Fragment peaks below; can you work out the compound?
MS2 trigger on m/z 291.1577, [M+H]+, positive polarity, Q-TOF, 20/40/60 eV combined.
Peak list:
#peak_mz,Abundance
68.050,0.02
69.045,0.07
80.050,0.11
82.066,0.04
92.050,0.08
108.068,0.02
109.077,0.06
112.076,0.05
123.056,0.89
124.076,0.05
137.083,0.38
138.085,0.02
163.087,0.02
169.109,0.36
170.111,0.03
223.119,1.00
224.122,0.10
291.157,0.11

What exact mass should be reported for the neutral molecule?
290.1491
Which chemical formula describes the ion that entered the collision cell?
C13H19N6O2+
Dominant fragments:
223.119 C10H15N4O2+, 137.083 C6H9N4+, 123.056 C6H7N2O+
Any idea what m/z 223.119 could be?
C10H15N4O2+
Neutral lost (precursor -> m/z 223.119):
C3H4N2
Formula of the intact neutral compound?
C13H18N6O2
rdbe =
8
Structural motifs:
amide; methoxy; pyrrolidine; pyrazole
Which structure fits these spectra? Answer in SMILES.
COC1CN(C(=O)CCn2cccn2)CC1c1c[nH]nn1
